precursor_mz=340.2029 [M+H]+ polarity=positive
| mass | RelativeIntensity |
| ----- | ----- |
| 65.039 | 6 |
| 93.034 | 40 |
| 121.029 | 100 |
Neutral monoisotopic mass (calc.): 339.1947. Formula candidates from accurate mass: C10H26FN9OS (-2.6 ppm), C20H25N3O2 (+2.8 ppm), C17H29ClF3N (+4.6 ppm), C15H23F2N7 (-7.9 ppm), C14H30ClN3O4 (+9.3 ppm); 29 CHNOPSFCl formulas within 10 ppm. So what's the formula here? C20H25N3O2. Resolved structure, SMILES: O=C(c1ccc(OC2CCCC2)cc1)N1CCCC(c2ccn[nH]2)C1. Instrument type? Bruker timsTOF Pro 2. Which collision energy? 60 eV. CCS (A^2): 189.1.
